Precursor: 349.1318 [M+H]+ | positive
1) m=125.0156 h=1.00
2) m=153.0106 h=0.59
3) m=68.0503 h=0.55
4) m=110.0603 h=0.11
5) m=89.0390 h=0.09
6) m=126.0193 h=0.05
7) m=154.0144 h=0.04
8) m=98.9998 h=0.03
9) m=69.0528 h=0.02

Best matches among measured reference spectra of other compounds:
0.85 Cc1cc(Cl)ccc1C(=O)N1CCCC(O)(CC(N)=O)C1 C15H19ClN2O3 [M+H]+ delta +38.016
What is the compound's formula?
C18H21ClN2O3
What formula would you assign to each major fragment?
153.0106 C8H6ClO+; 125.0156 C7H6Cl+; 68.0503 C4H6N+
Substructure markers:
125.0156 = chlorobenzyl
Annotated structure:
c1(C)noc(C)c1COC1CCN(C(=O)c2cccc(Cl)c2C)C1
Which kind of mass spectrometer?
Bruker timsTOF Pro 2
Energy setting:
60 eV
Collision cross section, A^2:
181.2
